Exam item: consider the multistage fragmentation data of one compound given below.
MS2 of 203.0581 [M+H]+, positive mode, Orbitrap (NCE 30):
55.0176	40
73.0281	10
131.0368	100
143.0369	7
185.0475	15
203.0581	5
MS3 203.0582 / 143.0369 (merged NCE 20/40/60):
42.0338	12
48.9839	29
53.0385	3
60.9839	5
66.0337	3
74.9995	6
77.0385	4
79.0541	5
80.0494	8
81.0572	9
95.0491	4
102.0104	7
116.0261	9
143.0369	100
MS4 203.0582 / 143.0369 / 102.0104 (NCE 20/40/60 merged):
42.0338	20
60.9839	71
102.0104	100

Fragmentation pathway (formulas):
C8H12ClN2O2+, minus C2H4O2 gives C6H8ClN2+, minus C2H3N gives C4H5ClN+
1. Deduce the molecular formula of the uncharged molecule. C8H11ClN2O2
2. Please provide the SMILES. C(Cn1nc(C)c(Cl)c1C)C(=O)O
